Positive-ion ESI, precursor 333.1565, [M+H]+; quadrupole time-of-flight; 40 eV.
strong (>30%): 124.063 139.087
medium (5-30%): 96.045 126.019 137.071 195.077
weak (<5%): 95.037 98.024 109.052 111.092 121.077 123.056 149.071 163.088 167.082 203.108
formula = C16H20N4O4
smiles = COc1cc(C(=O)N2CCC(Oc3cccnc3N(C)C)C2)on1
